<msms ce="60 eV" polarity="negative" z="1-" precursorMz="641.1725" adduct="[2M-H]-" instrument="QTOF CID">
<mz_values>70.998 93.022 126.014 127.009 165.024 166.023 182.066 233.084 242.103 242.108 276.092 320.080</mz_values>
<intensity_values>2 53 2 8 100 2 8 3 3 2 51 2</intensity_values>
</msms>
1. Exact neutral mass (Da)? 321.0896
2. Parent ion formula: C26H29N10O6S2-
3. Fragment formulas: 276.092 C12H14N5OS-, 165.024 C6H5N4S-
4. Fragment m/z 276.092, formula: C12H14N5OS-
5. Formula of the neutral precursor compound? C13H15N5O3S
6. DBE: 9
7. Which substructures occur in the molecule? carboxylic acid; amide; piperidine; thiazole
8. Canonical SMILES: c1nnc(-c2nc(C)c(C(=O)N3CCCCC3C(=O)O)s2)[nH]1
